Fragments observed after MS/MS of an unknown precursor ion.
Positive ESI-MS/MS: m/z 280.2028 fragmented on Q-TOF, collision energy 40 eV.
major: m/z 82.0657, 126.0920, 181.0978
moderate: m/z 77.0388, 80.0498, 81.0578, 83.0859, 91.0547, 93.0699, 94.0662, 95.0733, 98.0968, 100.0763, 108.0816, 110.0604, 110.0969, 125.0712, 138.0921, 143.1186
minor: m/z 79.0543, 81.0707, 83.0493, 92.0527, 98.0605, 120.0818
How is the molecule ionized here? [M+H]+. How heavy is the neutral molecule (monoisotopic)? 279.1947. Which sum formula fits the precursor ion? C15H26N3O2+. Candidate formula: C15H25N3O2. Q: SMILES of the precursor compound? C(NC(=O)NC1CCCC1C)c1c(CC)noc1CC.
